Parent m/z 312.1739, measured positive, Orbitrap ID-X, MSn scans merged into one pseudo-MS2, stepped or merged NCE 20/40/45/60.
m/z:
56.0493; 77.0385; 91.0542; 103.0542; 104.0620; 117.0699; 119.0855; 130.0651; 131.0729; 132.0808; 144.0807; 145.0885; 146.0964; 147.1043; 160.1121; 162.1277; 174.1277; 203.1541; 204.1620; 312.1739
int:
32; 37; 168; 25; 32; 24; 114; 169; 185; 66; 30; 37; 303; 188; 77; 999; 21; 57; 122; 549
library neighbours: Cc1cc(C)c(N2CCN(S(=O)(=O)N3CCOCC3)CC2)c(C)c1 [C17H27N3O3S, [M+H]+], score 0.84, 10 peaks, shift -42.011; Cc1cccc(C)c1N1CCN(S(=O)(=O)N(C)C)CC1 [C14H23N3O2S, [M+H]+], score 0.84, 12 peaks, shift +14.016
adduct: [M+H]+
neutral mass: 311.1667
formula: C15H25N3O2S
fragments: 204.1620 C13H20N2+; 162.1277 C11H16N+; 160.1121 C11H14N+; 147.1043 C10H13N+; 146.0964 C10H12N+; 131.0729 C9H9N+; 130.0651 C9H8N+; 119.0855 C9H11+
rdbe: 5
smiles: Cc1cc(C)c(N2CCN(S(=O)(=O)N(C)C)CC2)c(C)c1
